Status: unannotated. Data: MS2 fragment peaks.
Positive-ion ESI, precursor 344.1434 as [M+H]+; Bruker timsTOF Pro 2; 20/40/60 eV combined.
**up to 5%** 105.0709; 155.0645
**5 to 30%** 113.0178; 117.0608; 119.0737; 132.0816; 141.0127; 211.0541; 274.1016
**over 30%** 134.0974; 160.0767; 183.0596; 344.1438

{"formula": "C18H21N3O2S", "groups": "amide; benzene ring; thiazole", "smiles": "Cc1cccc2c1N(C(=O)Cc1csc(NC(=O)C(C)C)n1)CC2", "name": "2-methyl-N-{4-[2-(7-methyl-2,3-dihydro-1H-indol-1-yl)-2-oxoethyl]-1,3-thiazol-2-yl}propanamide"}
